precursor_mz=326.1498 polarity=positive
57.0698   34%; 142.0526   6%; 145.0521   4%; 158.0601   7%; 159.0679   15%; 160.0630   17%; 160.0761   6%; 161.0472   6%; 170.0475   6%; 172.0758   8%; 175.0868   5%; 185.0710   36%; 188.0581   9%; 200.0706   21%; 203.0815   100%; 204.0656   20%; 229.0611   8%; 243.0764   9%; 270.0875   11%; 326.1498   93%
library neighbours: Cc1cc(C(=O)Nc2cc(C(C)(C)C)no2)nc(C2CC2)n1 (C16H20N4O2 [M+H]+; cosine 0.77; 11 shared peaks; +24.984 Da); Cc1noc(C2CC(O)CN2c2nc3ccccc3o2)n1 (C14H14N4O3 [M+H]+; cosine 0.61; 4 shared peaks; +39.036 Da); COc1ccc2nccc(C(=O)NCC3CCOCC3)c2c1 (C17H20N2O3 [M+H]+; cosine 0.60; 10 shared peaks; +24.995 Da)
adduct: [M+H]+
neutral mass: 325.1426
formula: C18H19N3O3
precursor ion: C18H20N3O3+
diagnostic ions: 57.0698 = butyl cation
smiles: COc1ccc2nccc(C(=O)Nc3cc(C(C)(C)C)no3)c2c1
instrument: Orbitrap ID-X
collision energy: NCE 20/30/60 merged
